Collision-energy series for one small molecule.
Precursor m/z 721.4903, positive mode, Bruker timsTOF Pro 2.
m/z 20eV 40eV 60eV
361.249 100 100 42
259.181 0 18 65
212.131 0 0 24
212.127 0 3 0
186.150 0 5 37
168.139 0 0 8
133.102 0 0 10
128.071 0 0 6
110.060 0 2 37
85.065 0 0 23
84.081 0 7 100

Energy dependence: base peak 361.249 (C21H33N2O3+) at low CE -> 84.081 (C5H10N+) at high CE.
adduct: [2M+H]+
formula: C21H32N2O3
smiles: Cc1cccc(C)c1CCNC(=O)N1CCC(OCC2CCCO2)CC1
